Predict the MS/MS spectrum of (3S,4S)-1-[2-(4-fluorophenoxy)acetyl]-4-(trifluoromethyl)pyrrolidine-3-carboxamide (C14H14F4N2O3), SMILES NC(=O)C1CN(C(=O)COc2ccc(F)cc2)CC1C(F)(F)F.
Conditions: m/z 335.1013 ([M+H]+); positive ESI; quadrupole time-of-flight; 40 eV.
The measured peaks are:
125.0405;100  166.0482;96  138.0532;73  95.0304;68  195.0753;59  97.0461;57  180.0638;36  178.0485;33  194.0432;16  182.0668;15  206.0441;11  272.0701;10  137.0215;10  72.0455;6  123.0360;6  77.0393;6
Ion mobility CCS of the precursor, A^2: 171.7
